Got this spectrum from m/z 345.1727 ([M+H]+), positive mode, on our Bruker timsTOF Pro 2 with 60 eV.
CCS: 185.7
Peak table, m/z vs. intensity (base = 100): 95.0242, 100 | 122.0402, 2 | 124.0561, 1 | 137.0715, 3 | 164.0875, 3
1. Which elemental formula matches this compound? C18H21FN4O2
2. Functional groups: amide; lactam; benzene ring; pyrazole; aryl fluoride
3. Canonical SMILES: CC(C)n1cc(C(=O)NC2CCCN(c3ccccc3F)C2=O)cn1
